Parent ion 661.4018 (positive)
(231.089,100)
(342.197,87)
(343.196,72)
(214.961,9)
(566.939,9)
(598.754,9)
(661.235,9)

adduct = [2M+Na]+
formula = C18H26FN3O
groups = tertiary amine; urea; benzene ring; pyrrolidine; aryl fluoride
smiles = c1cc(C(CNC(=O)N2CCCC23CCC3)N(C)C)ccc1F
name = N-[2-(dimethylamino)-2-(4-fluorophenyl)ethyl]-5-azaspiro[3.4]octane-5-carboxamide
instrument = Bruker timsTOF Pro 2
collision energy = 40 eV
ccs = 250.4
